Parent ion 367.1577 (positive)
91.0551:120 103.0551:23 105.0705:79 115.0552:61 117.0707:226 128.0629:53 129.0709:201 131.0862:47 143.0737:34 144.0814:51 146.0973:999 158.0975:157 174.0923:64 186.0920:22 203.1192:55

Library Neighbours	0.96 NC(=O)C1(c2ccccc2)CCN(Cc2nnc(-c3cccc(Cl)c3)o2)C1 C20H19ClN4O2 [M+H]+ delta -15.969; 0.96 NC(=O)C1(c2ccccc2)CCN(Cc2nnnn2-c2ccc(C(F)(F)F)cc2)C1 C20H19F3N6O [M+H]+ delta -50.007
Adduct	[M+H]+
Formula	C20H19FN4O2
Smiles	NC(=O)C1(c2ccccc2)CCN(Cc2nnc(-c3cccc(F)c3)o2)C1
Instrument	Bruker timsTOF Pro 2
Collision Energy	60 eV
